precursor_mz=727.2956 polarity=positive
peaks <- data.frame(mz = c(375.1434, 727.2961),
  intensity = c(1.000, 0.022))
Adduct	[2M+Na]+
Formula	C19H20N4O3
Precursor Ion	C38H40N8NaO6+
Instrument	Bruker timsTOF Pro 2
Collision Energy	20 eV
Ccs	288.0
